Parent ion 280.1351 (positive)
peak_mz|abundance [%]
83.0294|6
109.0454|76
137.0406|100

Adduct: [M+H]+
Neutral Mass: 279.1271
Candidate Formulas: C15H18FNO3 (+2.7 ppm), C8H21N7S2 (-7.7 ppm), C13H18ClN5 (+9.9 ppm); 18 CHNOPSFCl formulas within 10 ppm
Formula: C15H18FNO3
Diagnostic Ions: 109.0454 = fluorobenzyl
Rdbe: 7
Smiles: Cc1c(F)cccc1C(=O)N1CCC(C(=O)O)C(C)C1
Name: rac-(3R,4R)-1-(3-fluoro-2-methylbenzoyl)-3-methylpiperidine-4-carboxylic acid
Instrument: Bruker timsTOF Pro 2
Collision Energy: 40 eV
Ccs: 161.2
